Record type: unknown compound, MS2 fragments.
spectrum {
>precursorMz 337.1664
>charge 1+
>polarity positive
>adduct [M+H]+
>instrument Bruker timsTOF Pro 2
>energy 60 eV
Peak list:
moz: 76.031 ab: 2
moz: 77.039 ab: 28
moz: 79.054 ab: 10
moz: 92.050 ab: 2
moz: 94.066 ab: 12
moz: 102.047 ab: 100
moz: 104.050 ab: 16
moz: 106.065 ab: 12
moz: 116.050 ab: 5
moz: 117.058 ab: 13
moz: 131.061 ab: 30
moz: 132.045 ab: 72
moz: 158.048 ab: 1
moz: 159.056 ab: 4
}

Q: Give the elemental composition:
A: C19H20N4O2
Q: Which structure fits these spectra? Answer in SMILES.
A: CCCc1nc(C(NC(=O)Nc2ccccc2)c2ccccc2)no1
Q: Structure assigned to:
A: 3-phenyl-1-[phenyl(5-propyl-1,2,4-oxadiazol-3-yl)methyl]urea
